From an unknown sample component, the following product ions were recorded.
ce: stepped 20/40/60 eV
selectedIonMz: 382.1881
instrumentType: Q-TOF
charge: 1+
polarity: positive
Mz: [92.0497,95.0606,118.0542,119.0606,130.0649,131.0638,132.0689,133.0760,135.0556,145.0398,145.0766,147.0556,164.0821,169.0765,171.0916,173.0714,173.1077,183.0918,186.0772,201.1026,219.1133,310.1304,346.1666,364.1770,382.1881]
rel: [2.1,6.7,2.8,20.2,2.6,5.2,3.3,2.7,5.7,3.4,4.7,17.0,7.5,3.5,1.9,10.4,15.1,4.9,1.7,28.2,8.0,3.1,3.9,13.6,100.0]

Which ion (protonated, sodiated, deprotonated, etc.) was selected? [M+H]+. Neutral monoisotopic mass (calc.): 381.1801. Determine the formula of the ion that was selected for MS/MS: C20H24N5O3+. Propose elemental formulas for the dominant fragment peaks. 201.1026 C12H13N2O+; 147.0556 C8H7N2O+; 119.0606 C7H7N2+. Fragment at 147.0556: C8H7N2O+. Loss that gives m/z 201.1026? C8H11N3O2. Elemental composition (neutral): C20H23N5O3. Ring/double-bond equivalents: 12. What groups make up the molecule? amide; alcohol; aniline nitrogen; benzene ring; piperidine; pyrazole. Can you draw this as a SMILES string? Cc1cnn(Cc2cc(C(=O)Nc3ccccc3N3CCC(O)CC3)no2)c1.
